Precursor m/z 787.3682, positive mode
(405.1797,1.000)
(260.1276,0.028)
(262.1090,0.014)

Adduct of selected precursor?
[2M+Na]+
What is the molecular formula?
C22H26N2O4
What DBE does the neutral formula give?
11
Which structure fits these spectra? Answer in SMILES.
C1(C(=O)N(CC)CC(=O)Nc2ccccc2OC)CCCc2c(O)cccc21
Instrument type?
Bruker timsTOF Pro 2
CE:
20/40/60 eV combined
Collision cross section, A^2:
268.8
